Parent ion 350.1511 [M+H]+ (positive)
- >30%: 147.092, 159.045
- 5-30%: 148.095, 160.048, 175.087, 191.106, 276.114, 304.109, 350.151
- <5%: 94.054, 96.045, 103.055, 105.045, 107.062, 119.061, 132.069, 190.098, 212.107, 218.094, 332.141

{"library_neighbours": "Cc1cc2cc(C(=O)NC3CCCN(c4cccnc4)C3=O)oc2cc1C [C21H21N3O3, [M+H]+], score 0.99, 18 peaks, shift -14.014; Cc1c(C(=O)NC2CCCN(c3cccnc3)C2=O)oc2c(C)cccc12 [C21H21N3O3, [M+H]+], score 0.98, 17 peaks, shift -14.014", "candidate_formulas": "C14H21F2N3O5 (-3.2 ppm), C20H19N3O3 (+3.4 ppm), C18H21F2N3S (+4.0 ppm), C17H23N3O3S (-6.3 ppm), C9H21F2N5O7 (+8.4 ppm); 62 CHNOPSFCl formulas within 10 ppm", "formula": "C20H19N3O3", "groups": "amide; lactam; benzene ring; pyridine; furan", "name": "3-methyl-N-[2-oxo-1-(pyridin-3-yl)piperidin-3-yl]-1-benzofuran-2-carboxamide", "smiles": "Cc1c(C(=O)NC2CCCN(c3cccnc3)C2=O)oc2ccccc12", "instrument": "Bruker timsTOF Pro 2", "collision_energy": "40 eV", "ccs": "190.9"}
